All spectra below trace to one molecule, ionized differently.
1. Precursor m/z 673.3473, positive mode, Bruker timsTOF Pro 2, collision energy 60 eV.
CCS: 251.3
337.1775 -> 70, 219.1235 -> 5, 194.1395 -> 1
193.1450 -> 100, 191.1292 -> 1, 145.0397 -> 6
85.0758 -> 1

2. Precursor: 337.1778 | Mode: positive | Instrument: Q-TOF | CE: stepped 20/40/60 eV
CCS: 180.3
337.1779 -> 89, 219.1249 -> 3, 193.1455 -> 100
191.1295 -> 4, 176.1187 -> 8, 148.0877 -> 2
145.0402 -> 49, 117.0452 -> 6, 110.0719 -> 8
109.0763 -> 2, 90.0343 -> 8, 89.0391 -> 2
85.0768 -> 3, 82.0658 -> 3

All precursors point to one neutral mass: 336.1700 from 673.3473 as [2M+H]+, 336.1705 from 337.1778 as [M+H]+.
formula	C18H20N6O
fragments	from the [M+H]+ precursor, 193.1455 C10H17N4+, 176.1187 C10H14N3+, 145.0402 C8H5N2O+, 110.0719 C5H8N3+, 90.0343 C6H4N+
smiles	c1(C2CCN(C(=O)c3n[nH]c4ccccc34)CC2)nnc2n1CCC2
